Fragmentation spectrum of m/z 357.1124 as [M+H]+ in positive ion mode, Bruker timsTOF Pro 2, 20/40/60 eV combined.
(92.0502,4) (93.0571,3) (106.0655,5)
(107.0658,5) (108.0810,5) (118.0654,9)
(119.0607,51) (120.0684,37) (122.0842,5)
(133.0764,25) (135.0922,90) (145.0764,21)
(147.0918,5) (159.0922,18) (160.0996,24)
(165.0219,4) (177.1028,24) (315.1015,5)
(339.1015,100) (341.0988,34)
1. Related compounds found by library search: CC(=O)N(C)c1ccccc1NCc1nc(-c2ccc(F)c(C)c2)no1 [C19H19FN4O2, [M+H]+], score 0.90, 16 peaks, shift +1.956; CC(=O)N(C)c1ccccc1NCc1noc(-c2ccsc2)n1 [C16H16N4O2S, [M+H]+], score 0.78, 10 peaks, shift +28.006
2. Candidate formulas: C18H17ClN4O2 (+3.1 ppm), C9H20ClF3N4O5 (-6.5 ppm), C12H22Cl2N4O4 (+9.3 ppm); 106 CHNOPSFCl formulas within 10 ppm
3. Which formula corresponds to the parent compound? C18H17ClN4O2
4. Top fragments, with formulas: 339.1015 C18H16ClN4O+; 135.0922 C8H11N2+; 119.0607 C7H7N2+
5. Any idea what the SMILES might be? CC(=O)N(C)c1ccccc1NCc1nc(-c2cccc(Cl)c2)no1
